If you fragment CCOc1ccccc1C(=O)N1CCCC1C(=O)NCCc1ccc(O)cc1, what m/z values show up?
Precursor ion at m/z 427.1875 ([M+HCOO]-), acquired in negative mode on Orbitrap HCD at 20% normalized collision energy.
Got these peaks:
381.1817  1.000 C22H25N2O4- | 44.9977  0.466 | 353.1504  0.190 C20H21N2O4-
